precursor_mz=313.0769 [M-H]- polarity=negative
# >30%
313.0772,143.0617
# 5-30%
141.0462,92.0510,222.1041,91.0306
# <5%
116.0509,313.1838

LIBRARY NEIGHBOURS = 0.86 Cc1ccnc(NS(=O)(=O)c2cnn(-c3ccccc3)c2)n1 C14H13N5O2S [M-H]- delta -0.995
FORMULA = C15H14N4O2S
RDBE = 11
NAME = N-(6-methylpyridin-2-yl)-1-phenyl-1H-pyrazole-4-sulfonamide
SMILES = Cc1cccc(NS(=O)(=O)c2cnn(-c3ccccc3)c2)n1
INSTRUMENT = Bruker timsTOF Pro 2
COLLISION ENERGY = 20/40/60 eV combined
CCS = 174.9
